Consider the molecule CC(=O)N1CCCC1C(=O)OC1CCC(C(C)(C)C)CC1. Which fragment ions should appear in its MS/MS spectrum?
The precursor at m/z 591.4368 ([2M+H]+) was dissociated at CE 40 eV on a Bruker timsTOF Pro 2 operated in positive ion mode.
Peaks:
* 112.076 [12%] "C6H10NO+"
* 140.071 [13%] "C7H10NO2+"
* 158.081 [100%] "C7H12NO3+"
* 296.222 [38%] "C17H30NO3+"
CCS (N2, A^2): 275.1
